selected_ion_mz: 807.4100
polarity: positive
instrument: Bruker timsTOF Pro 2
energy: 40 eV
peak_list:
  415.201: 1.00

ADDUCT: [2M+Na]+
NEUTRAL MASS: 392.2100
FORMULA: C24H28N2O3
